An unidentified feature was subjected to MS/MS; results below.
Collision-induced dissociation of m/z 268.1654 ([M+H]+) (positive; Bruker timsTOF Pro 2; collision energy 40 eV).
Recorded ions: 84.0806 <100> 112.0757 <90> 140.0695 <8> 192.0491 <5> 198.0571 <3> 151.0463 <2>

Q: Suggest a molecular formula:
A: C13H21N3O3
Q: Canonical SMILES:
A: CC1CC(=O)NCCN1C(=O)CN1CCCCC1=O
